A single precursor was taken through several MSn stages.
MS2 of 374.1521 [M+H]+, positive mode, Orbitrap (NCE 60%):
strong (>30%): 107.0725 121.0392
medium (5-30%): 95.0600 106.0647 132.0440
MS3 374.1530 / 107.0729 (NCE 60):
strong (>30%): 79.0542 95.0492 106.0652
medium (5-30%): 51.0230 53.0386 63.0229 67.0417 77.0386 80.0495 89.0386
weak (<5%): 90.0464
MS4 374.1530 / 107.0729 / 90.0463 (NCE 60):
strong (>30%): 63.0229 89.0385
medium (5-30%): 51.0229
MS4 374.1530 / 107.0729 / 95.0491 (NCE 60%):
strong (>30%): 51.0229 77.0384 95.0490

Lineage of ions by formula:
C19H24N3O3S+, minus C12H15N2O3S gives C7H9N+, minus H3N gives C7H6+
formula: C19H23N3O3S
smiles: O=C(Nc1cccnc1)Nc1cccc(CS(=O)(=O)C2CCCCC2)c1
